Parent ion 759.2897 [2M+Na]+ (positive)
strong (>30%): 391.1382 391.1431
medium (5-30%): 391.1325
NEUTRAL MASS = 368.1512
FORMULA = C19H20F4N2O
INSTRUMENT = Bruker timsTOF Pro 2
COLLISION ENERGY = 20 eV
CCS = 263.6
